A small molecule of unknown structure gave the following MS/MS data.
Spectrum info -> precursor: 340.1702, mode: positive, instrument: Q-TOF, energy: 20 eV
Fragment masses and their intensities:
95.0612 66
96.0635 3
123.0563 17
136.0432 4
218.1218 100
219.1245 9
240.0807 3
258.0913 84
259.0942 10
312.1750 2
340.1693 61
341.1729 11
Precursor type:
[M+H]+
Identify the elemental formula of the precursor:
C16H26N3O3S+
Which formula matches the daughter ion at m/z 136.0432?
C4H10NO2S+
Q: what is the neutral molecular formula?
C16H25N3O3S
How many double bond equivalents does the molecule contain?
6
Molecular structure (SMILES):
Cn1ccc(CC(=O)N(C2CCCCC2)C2CCS(=O)(=O)C2)n1
